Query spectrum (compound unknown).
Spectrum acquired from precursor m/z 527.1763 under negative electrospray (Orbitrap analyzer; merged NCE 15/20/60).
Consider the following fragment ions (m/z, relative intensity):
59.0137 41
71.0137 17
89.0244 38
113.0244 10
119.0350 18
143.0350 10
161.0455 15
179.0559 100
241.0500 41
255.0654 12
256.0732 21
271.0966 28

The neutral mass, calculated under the [M+HCOO]- assumption, is 527.1763 - 44.9982 = 482.1781 Da.
Q: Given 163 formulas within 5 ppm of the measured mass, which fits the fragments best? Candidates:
C17H31FN6O5S2 -0.1 ppm, 100%
C22H25F3N4O5 +0.8 ppm, 100%
C17H23FN10O6 -1.1 ppm, 100%
C23H30O11 -1.5 ppm, 100%
Fragment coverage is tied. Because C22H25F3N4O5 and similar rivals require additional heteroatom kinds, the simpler C23H30O11 is chosen (-1.5 ppm; RDBE 9).
Fragment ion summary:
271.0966 C16H15O4-, loss of C8H16O9
256.0732 C15H12O4-, loss of C9H19O9
179.0559 C6H11O6-, loss of C18H20O7
119.0350 C4H7O4-, loss of C20H24O9
89.0244 C3H5O3-, loss of C21H26O10
71.0137 C3H3O2-, loss of C21H28O11
59.0137 C2H3O2-, loss of C22H28O11; acetate or sugar cross-ring ion
Product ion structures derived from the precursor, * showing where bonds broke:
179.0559 *OC1OC(CO)C(O)C(O)C1O
119.0350 *OC(CO)C(O)C(*)O
71.0137 *C(O)C(*)CO
Based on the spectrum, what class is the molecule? Stilbenes / Stilbene glycosides
Final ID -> COc1cc(C(CO)C(OC2OC(CO)C(O)C(O)C2O)c2ccc(O)c(OC)c2)ccc1O | C23H30O11
